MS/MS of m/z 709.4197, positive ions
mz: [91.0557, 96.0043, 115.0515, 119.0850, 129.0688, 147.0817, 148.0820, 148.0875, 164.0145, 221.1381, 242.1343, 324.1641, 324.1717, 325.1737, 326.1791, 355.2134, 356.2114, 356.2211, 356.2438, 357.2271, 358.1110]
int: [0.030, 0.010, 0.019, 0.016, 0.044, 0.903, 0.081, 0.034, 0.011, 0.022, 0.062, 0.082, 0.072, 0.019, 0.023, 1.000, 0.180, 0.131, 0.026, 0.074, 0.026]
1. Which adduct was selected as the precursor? [2M+H]+
2. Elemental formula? C20H26N4O2
3. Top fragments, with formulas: 355.2134 C20H27N4O2+, 324.1717 C19H22N3O2+, 147.0817 C10H11O+
4. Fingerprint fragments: 91.0557 = benzyl/tropylium
5. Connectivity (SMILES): COc1ccccc1C=CCNC1CCC(=O)N(C)C1c1nccn1C
6. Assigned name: (5R,6R)-5-{[3-(2-methoxyphenyl)prop-2-en-1-yl]amino}-1-methyl-6-(1-methyl-1H-imidazol-2-yl)piperidin-2-one
7. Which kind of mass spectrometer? Bruker timsTOF Pro 2
8. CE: stepped 20/40/60 eV
